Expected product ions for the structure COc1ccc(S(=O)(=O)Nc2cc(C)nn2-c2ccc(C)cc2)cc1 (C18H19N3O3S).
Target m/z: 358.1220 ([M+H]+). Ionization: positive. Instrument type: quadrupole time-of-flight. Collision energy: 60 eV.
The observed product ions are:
msms = {77.039: (32, "C6H5+"), 79.055: (30, "C6H7+"), 91.055: (12, "C7H7+"), 106.066: 65, 118.066: 15, 132.077: 11, 144.082: 17, 145.077: 72, 155.061: (17, "C10H7N2+"), 159.093: (100, "C10H11N2+"), 169.077: (29, "C11H9N2+"), 186.103: (55, "C11H12N3+")}
CCS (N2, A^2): 186.8
